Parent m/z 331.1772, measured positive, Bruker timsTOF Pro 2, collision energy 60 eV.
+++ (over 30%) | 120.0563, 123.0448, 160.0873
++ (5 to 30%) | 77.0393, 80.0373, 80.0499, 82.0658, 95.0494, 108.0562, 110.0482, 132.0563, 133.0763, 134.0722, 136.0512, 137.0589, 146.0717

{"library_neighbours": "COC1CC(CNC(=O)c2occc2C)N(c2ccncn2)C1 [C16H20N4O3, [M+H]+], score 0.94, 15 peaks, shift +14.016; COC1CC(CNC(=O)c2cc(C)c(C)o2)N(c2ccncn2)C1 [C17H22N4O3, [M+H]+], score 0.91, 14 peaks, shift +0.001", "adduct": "[M+H]+", "formula": "C17H22N4O3", "precursor_ion": "C17H23N4O3+", "fragments": "160.0873 C9H10N3+, 123.0448 C7H7O2+, 120.0563 C6H6N3+", "groups": "amide, methoxy, pyrrolidine, furan, pyrimidine", "smiles": "CCc1ccoc1C(=O)NCC1CC(OC)CN1c1ccncn1"}
